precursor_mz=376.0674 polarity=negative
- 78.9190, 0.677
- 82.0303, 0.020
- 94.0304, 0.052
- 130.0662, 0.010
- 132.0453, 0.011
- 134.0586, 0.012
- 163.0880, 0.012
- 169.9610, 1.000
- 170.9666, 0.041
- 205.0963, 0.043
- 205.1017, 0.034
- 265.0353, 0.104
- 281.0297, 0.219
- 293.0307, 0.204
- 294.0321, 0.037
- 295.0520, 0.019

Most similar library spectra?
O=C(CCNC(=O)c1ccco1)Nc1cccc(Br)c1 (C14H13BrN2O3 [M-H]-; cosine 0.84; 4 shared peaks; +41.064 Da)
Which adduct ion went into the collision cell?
[M-H]-
Which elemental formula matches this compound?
C17H20BrN3O2
Any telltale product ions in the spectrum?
78.9190 = bromide
Common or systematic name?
N-(4-bromophenyl)-1-{[(prop-2-yn-1-yl)carbamoyl]methyl}piperidine-4-carboxamide
Give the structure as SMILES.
C#CCNC(=O)CN1CCC(C(=O)Nc2ccc(Br)cc2)CC1
Instrument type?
Bruker timsTOF Pro 2
Collision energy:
40 eV
CCS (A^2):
189.6
